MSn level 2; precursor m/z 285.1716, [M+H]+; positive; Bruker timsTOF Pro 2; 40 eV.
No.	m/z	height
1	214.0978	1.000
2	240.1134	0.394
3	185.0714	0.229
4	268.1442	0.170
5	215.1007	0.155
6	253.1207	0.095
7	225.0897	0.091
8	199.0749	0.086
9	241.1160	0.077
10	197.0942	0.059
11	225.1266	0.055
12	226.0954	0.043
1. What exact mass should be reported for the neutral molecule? 284.1637
2. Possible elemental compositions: C8H22ClFN8 (+1.1 ppm), C16H20N4O (+2.2 ppm), C14H25N2O2P (-3.7 ppm), C16H28S2 (+3.8 ppm), C15H24O5 (+6.9 ppm); 17 CHNOPSFCl formulas within 10 ppm
3. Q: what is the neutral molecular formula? C16H20N4O
4. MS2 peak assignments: 240.1134 C14H14N3O+, 214.0978 C12H12N3O+, 185.0714 C11H9N2O+
5. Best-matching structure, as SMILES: COc1ccc(-c2ccnc(N3CCC(N)CC3)n2)cc1
6. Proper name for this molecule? 1-[4-(4-methoxyphenyl)pyrimidin-2-yl]piperidin-4-amine
